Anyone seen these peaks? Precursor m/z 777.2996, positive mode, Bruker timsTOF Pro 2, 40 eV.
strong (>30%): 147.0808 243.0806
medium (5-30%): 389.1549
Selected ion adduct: [2M+H]+. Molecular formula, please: C20H24N2O4S. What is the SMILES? CNS(=O)(=O)c1cc(C(=O)NC2CCCc3c(O)cccc32)cc(C)c1C.
